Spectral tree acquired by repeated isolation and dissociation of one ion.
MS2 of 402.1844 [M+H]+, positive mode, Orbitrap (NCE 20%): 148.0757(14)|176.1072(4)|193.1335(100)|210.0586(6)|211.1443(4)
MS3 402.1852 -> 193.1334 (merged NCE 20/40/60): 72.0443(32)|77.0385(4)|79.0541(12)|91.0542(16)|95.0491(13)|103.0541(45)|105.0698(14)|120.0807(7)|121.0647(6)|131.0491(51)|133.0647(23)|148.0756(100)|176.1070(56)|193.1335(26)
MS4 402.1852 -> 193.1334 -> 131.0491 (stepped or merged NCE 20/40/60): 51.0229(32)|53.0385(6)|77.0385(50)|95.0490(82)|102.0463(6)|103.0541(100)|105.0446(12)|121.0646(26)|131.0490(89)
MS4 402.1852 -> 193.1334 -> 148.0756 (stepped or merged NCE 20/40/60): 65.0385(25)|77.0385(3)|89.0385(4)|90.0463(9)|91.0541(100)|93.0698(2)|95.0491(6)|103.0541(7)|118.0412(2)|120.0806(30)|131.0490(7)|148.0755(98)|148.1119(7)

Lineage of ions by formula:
C21H28N3O3S+ -(C10H11NO2S)-> C11H17N2O+ -(C2H10N2)-> C9H7O+
C21H28N3O3S+ -(C10H11NO2S)-> C11H17N2O+ -(C2H7N)-> C9H10NO+
Q: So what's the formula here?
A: C21H27N3O3S
Q: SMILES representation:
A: CN(C)C(=O)c1cccc(CCNC2CCCc3ccc(S(N)(=O)=O)cc32)c1
